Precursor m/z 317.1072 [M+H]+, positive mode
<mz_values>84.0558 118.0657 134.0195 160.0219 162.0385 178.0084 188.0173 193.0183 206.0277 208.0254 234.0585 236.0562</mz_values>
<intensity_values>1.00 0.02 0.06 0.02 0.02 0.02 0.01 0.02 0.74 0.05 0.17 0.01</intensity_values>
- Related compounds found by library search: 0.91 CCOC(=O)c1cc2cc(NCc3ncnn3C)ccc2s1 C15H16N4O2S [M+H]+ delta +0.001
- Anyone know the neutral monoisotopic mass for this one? 316.0994
- Which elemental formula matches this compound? C15H16N4O2S
- Groups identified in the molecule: ester, aniline nitrogen, benzene ring, thiophene
- Chemical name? ethyl 5-{[(4-methyl-4H-1,2,4-triazol-3-yl)methyl]amino}-1-benzothiophene-2-carboxylate
- Structure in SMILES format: CCOC(=O)c1cc2cc(NCc3nncn3C)ccc2s1
- Instrument: Bruker timsTOF Pro 2
- Collision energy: 40 eV
- Collision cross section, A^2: 183.7
